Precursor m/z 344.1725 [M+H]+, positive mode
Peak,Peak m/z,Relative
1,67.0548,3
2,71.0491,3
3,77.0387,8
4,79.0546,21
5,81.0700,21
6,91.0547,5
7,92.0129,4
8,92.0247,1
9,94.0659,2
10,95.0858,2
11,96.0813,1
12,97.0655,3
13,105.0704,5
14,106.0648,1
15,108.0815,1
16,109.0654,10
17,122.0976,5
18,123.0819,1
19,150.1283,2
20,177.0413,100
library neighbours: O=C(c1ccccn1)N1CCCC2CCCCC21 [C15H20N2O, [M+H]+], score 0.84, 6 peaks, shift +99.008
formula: C17H21N5O3
groups: amide; pyrazole; pyrimidine
name: 6-methyl-3-[1-(oxolan-2-yl)-2-azaspiro[3.3]heptane-2-carbonyl]-1H,6H,7H-pyrazolo[4,3-d]pyrimidin-7-one
smiles: Cn1cnc2c(C(=O)N3CC4(CCC4)C3C3CCCO3)n[nH]c2c1=O
instrument: Bruker timsTOF Pro 2
collision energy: 60 eV
ccs: 181.5
